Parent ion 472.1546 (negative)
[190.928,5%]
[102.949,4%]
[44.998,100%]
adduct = [M+HCOO]-
neutral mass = 427.1566
formula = C22H25N3O4S
rdbe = 12
smiles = CC(=O)c1ccc(N2CCN(C(=O)c3cccc(N4CCCS4(=O)=O)c3)CC2)cc1
instrument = Orbitrap ID-X
collision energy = NCE 15/20/60 merged
